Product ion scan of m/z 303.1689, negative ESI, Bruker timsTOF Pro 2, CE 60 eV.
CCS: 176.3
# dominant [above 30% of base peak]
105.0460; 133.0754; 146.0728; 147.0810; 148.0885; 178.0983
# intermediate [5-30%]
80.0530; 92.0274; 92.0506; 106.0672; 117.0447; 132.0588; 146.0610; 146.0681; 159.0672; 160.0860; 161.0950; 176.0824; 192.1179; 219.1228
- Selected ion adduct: [M-H]-
- What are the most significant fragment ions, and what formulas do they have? 178.0983 C9H12N3O-, 176.0824 C9H10N3O-, 160.0860 C9H10N3-, 148.0885 C8H10N3-, 146.0728 C8H8N3-, 133.0754 C8H9N2-, 117.0447 C7H5N2-, 106.0672 C7H8N-
- What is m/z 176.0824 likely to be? C9H10N3O-
- Single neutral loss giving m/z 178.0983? C4H7N5
- Give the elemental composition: C13H20N8O
- Calculate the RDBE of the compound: 8
- What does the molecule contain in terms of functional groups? methoxy; aniline nitrogen; pyrrolidine
- Putative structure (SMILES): COCc1n[nH]c(C2CN(c3nnnn3C)CC2C2CC2)n1
